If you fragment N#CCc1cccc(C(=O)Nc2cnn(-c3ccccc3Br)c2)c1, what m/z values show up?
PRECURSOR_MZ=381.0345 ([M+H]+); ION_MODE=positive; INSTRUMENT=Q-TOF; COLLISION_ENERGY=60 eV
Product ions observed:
+++ (above 30% of base peak): 116.050, 89.039
